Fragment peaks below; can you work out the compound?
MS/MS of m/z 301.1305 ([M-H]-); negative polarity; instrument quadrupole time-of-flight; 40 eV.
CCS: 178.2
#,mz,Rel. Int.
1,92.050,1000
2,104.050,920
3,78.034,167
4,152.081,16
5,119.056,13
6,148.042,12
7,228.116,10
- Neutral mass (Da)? 302.1379
- Give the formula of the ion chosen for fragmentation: C15H17N4O3-
- Interpreted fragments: 104.050 C7H6N-; 92.050 C6H6N-; 78.034 C5H4N-
- What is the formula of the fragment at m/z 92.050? C6H6N-
- Determine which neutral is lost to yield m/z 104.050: C8H11N3O3
- MolecularFormula: C15H18N4O3
- RDB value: 9
- Contained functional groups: carboxylic acid, amide, pyridine, pyrazole
- What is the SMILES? n1cc(C(=O)NC(Cc2ccncc2)C(=O)O)cn1C(C)C
- Molecule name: 2-{[1-(propan-2-yl)-1H-pyrazol-4-yl]formamido}-3-(pyridin-4-yl)propanoic acid
